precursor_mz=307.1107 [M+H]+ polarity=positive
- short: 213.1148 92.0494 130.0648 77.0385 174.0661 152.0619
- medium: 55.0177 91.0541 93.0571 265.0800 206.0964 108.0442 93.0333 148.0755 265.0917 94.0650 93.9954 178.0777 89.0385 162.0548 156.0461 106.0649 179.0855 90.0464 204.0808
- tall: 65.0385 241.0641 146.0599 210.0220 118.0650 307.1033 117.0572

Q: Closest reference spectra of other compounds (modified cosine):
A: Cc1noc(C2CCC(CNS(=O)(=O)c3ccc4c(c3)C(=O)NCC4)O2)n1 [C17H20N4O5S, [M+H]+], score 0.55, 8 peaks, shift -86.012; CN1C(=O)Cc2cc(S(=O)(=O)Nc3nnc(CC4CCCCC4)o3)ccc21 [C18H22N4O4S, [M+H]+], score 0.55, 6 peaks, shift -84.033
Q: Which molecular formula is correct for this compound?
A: C15H18N2O3S
Q: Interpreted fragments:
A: 241.0641 C10H13N2O3S+, 210.0220 C9H8NO3S+, 146.0599 C9H8NO+, 118.0650 C8H8N+, 65.0385 C5H5+
Q: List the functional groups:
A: amide; sulfonamide; benzene ring
Q: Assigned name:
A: N-[4-(methylsulfamoyl)phenyl]bicyclo[2.2.1]hept-5-ene-2-carboxamide
Q: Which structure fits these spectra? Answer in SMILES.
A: O=S(=O)(NC)c1ccc(NC(=O)C2CC3C=CC2C3)cc1
Q: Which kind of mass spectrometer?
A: Orbitrap ID-X, MSn scans merged into one pseudo-MS2
Q: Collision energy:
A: stepped or merged NCE 20/30/40/60
